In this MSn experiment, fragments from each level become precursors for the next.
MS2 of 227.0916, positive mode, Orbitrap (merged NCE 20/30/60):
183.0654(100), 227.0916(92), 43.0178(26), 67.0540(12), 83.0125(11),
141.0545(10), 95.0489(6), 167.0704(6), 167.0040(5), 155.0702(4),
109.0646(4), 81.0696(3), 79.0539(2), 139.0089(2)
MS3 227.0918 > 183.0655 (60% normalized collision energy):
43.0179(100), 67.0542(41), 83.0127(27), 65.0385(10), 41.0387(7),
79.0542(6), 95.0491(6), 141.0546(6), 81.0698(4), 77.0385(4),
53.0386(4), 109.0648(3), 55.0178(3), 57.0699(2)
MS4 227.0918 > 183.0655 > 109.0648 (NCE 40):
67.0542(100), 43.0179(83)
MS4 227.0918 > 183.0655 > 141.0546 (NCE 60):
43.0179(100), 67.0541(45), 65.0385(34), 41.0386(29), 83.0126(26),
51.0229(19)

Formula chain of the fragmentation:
C11H15O5+ -(C2H4O)-> C9H11O4+ -(C2H2O3)-> C7H9O+
C11H15O5+ -(C2H4O)-> C9H11O4+ -(C2H2O)-> C7H9O3+
What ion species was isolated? [M+H]+
Suggest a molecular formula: C11H14O5
What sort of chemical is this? Pyranones and derivatives
SMILES: Cc1c(O)c2c(oc1=O)C(C)(O)C(C)OC2
